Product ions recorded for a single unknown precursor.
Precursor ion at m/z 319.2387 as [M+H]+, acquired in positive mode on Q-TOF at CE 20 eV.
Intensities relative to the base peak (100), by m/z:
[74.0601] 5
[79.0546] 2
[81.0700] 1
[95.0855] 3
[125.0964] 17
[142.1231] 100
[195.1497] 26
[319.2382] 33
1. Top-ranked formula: C19H30N2O2
2. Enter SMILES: O=C(NC1CCOC2(CCC2)C1)NC1CC2CC1C1CCCC21
3. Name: 3-{5-oxaspiro[3.5]nonan-8-yl}-1-{tricyclo[5.2.1.0,2,6]decan-8-yl}urea
